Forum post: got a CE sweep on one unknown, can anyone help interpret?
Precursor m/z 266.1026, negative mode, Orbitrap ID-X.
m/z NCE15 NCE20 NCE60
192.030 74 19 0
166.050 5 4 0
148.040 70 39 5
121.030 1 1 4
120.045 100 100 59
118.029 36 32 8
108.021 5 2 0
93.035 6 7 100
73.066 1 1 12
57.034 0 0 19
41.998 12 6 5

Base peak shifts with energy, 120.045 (C7H6NO-) first, then 93.035 (C6H5O-) at the top of the ramp.
adduct	[M-H]-
fragments	192.030 C9H6NO4-; 148.040 C8H6NO2-; 120.045 C7H6NO-; 118.029 C7H4NO-; 93.035 C6H5O-; 73.066 C4H9O-; 57.034 C3H5O-; 41.998 CNO-
formula	C13H17NO5
smiles	CC(C)(C)OC(=O)NC(C(=O)O)c1ccc(O)cc1
